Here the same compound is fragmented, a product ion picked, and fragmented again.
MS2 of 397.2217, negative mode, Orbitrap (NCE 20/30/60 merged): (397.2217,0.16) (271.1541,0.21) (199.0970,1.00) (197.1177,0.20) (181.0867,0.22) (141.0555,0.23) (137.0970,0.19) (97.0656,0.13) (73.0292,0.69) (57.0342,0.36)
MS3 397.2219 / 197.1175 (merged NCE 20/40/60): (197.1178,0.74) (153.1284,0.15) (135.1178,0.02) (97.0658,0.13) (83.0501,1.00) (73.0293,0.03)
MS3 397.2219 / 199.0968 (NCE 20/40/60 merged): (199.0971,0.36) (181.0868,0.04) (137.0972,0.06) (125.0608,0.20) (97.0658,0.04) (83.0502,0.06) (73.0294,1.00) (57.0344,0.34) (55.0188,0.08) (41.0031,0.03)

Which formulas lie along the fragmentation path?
C21H33O7-, minus C10H16O4 gives C11H17O3-
C21H33O7-, minus C11H18O3 gives C10H15O4-
adduct	[M-H]-
formula	C21H34O7
smiles	CCC(CC1CCC(C(C)C(=O)O)O1)OC(=O)C(C)C1CCC(CC(C)=O)O1
